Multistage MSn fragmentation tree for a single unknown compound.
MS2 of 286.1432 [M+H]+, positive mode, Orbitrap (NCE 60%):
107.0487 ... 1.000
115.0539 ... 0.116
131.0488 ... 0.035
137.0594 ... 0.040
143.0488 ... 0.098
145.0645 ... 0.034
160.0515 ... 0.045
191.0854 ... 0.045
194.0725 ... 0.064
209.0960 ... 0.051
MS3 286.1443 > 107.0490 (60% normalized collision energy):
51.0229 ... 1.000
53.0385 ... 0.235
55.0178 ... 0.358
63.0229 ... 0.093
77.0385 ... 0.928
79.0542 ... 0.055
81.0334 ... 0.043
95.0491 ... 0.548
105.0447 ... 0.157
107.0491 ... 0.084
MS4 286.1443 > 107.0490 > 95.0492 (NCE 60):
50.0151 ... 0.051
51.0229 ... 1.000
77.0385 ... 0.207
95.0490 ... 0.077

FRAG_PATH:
C17H20NO3+ -(C10H13NO2)-> C7H7O+ -(C)-> C6H7O+
Formula	C17H19NO3
Name	Coclaurine
Smiles	COc1cc2c(cc1O)C(Cc1ccc(O)cc1)NCC2
